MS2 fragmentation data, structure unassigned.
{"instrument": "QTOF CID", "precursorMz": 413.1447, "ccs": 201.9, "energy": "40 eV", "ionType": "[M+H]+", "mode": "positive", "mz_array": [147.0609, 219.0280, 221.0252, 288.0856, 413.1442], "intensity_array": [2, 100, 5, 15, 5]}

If [M+H]+ is correct, the neutral compound is 413.1447 - 1.0073 = 412.1374 Da.
Mass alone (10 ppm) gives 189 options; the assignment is C21H21FN4O2S, error +1.2 ppm, RDBE 13.
Can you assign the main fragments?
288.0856 C16H15FNOS+, loss of C5H7N3O
219.0280 C12H8FOS+, loss of C9H14N4O
Fragments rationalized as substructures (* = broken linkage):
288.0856 *CCN(CC*)C(=O)c1cc(C)c(-c2ccc(F)cc2)s1
219.0280 *C(=O)c1cc(C)c(-c2ccc(F)cc2)s1
These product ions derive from COc1cc(N2CCN(C(=O)c3cc(C)c(-c4ccc(F)cc4)s3)CC2)ncn1, molecular formula C21H21FN4O2S.
